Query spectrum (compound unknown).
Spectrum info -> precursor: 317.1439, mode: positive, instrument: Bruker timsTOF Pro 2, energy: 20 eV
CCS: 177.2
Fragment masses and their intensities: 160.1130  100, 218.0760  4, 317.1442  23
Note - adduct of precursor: [M+H]+
Calculate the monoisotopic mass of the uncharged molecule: 316.1358
Formula, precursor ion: C16H21N4OS+
Which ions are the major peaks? 218.0760 C11H12N3S+; 160.1130 C11H14N+
Propose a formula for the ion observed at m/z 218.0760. C11H12N3S+
Interpret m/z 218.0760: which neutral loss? C5H9NO
MolecularFormula: C16H20N4OS
Total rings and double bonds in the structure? 9
Which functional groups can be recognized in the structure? amide; tertiary amine; benzene ring; pyrrolidine
Please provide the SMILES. CCc1nnc(NC(=O)C(c2ccccc2)N2CCCC2)s1
Name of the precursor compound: N-(5-ethyl-1,3,4-thiadiazol-2-yl)-2-phenyl-2-(pyrrolidin-1-yl)acetamide
